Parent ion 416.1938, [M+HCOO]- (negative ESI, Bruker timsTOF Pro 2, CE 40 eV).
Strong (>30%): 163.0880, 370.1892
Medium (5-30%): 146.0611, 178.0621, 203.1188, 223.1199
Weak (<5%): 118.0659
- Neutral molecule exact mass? 371.1957
- Composition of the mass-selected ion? C20H26N5O5-
- Assign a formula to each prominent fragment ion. 370.1892 C19H24N5O3-, 203.1188 C12H15N2O-, 163.0880 C9H11N2O-
- Which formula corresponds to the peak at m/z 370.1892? C19H24N5O3-
- Identify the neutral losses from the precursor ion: CH2O2 (formic acid from the adduct) to 370.1892
- Based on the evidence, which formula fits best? C19H25N5O3
- Index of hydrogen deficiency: 10
- What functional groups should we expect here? amide; aniline nitrogen; pyridine; pyrrolidine; pyrimidine
- Output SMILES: Cc1cncc(CCC(=O)NC2CCN(c3cc(=O)n(C)c(=O)n3C)C2)c1
